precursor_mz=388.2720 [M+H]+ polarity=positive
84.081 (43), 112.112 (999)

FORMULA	C21H33N5O2
NAME	N-[1-(1-ethylpiperidine-2-carbonyl)azepan-4-yl]-N-[(pyrimidin-5-yl)methyl]acetamide
SMILES	CCN1CCCCC1C(=O)N1CCCC(N(Cc2cncnc2)C(C)=O)CC1
INSTRUMENT	Bruker timsTOF Pro 2
COLLISION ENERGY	40 eV
CCS	196.2
